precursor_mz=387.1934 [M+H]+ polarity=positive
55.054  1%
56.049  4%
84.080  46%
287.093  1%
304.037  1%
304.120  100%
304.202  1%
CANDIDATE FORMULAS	C16H27ClF4N4 (+0.2 ppm), C19H23FN6O2 (-1.4 ppm), C22H22N6O (+1.6 ppm), C10H25F2N10O2P (-1.7 ppm), C15H32Cl2N4O3 (+2.5 ppm); 46 CHNOPSFCl formulas within 5 ppm
FORMULA	C22H22N6O
CLASS	Benzenoids > Benzene and substituted derivatives > Diphenylethers
SMILES	Nc1ncnc2c1c(-c1ccc(Oc3ccccc3)cc1)nn2C1CCCNC1
NAME	Btk inhibitor 1
INSTRUMENT	Orbitrap ID-X
COLLISION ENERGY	NCE 45%
